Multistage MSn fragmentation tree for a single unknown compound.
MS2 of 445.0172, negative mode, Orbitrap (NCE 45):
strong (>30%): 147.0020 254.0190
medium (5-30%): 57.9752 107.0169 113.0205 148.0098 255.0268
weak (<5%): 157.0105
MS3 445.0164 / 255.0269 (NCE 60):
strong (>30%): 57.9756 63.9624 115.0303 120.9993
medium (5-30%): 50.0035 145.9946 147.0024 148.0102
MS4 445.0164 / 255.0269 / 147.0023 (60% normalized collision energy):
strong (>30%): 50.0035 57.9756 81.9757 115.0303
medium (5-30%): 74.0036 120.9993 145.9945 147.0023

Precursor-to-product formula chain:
C17H15F2N2O4S3-, minus C7H4F2O2S gives C10H11N2O2S2-, minus C3H8O2S gives C7H3N2S-
Anyone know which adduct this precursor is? [M-H]-. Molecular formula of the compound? C17H16F2N2O4S3. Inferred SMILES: c1(F)cc(F)cc(CS(=O)(=O)Nc2ccc3nc(S(=O)(=O)CCC)sc3c2)c1. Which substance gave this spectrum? 1-(3,5-DIFLUOROPHENYL)-N-[2-(PROPANE-1-SULFONYL)-1,3-BENZOTHIAZOL-6-YL]METHANESULFONAMIDE.
